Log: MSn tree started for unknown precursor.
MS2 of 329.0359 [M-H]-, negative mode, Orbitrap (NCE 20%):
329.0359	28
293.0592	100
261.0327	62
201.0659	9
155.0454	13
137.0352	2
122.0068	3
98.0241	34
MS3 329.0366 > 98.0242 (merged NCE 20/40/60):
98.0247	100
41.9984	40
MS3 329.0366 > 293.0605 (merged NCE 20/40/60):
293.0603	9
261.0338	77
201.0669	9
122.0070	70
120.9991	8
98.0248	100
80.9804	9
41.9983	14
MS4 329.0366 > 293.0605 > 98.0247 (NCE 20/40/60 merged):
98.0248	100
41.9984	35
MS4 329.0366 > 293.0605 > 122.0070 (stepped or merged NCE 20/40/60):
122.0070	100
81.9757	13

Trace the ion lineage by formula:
C13H14ClN2O4S- -(C9H10ClNO2S)-> C4H4NO2-
C13H14ClN2O4S- -(ClH)-> C13H13N2O4S- -(C9H9NO2S)-> C4H4NO2-
C13H14ClN2O4S- -(ClH)-> C13H13N2O4S- -(C7H9NO4)-> C6H4NS-
FORMULA: C13H15ClN2O4S
SMILES: COC(CNC(=O)CN1C(=O)CCC1=O)c1ccc(Cl)s1
